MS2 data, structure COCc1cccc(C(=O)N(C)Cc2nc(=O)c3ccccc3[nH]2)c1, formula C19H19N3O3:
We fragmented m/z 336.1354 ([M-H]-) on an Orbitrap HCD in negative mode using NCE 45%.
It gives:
strong (>30%): 145.0401 [C8H5N2O-] 159.0557 [C9H7N2O-] 172.0510 [C9H6N3O-] 336.1350 [C19H18N3O3-]
medium (5-30%): 41.9981 [CNO-] 111.0195 158.0479 [C9H6N2O-] 186.0665 [C10H8N3O-] 289.0851 304.1086 [C18H14N3O2-] 305.1163 [C18H15N3O2-] 320.1035 [C18H14N3O3-]
